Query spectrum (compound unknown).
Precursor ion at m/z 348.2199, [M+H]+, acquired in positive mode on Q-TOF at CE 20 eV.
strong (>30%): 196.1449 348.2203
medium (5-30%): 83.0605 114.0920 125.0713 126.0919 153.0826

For [M+H]+ the neutral molecule weighs 348.2199 - 1.0073 = 347.2126.
formula_candidates=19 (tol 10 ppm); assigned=C18H26FN5O; error=+1.4 ppm; rdbe=8
Peak-by-peak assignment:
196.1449 C10H18N3O+, loss of C8H9FN2
153.0826 C8H10FN2+, loss of C10H17N3O
126.0919 C7H12NO+, loss of C11H15FN4
125.0713 C6H9N2O+, loss of C12H18FN3
114.0920 C6H12NO+, loss of C12H15FN4
83.0605 C4H7N2+, loss of C14H20FN3O
Substructures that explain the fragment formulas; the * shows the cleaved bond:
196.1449 *C1OCCN(CC)C1c1cncn1C
153.0826 *CNC(C)c1cncc(F)c1
126.0919 *CC1OCCN(CC)C1*
114.0920 *C1OCCN(CC)C1*
Output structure CCN1CCOC(CNC(C)c2cncc(F)c2)C1c1cncn1C, formula C18H26FN5O.
